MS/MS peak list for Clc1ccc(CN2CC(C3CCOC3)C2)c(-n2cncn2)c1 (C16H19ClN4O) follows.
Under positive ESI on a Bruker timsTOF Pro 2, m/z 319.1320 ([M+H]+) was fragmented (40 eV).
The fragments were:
157.064:96
165.022:7
192.033:100
